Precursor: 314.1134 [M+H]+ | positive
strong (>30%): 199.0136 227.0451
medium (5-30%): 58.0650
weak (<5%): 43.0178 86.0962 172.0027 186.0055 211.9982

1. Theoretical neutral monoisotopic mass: 313.1060
2. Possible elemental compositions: C14H17F2N3OS (+0.3 ppm), C16H21ClFNS (-1.9 ppm), C12H19F3NO3P (+2.1 ppm), C11H15F4N3O3 (+3.7 ppm), C13H16FN3O5 (-4.1 ppm); 22 CHNOPSFCl formulas within 5 ppm
3. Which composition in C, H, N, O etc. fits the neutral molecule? C14H17F2N3OS
4. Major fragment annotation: 227.0451 C10H9F2N2S+, 199.0136 C8H5F2N2S+, 172.0027 C7H4F2NS+, 86.0962 C5H12N+, 58.0650 C3H8N+
5. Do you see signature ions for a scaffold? 58.0650 = dimethyliminium
6. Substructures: amide, tertiary amine, benzene ring, thiazole, aryl fluoride
7. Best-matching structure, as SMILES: CC(=O)N(CCCN(C)C)c1nc2c(F)cc(F)cc2s1
8. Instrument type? Orbitrap ID-X
9. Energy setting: NCE 60
